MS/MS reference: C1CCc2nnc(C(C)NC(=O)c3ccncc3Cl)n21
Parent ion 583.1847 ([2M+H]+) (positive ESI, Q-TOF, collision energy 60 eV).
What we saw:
ABUNDANT (over 30%) at m/z 136.0873 [C7H10N3+], 292.0966 [C13H15ClN5O+].
LESS ABUNDANT (5 to 30%) at m/z 110.0714 [C5H8N3+], 139.9914 [C6H3ClNO+], 183.0306, 249.0543 [C11H10ClN4O+].
LOW ABUNDANCE (up to 5%) at m/z 108.0560 [C5H6N3+], 137.0850, 179.0918 [C8H11N4O+], 213.0762 [C11H9N4O+], 221.0582.
CCS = 215.9
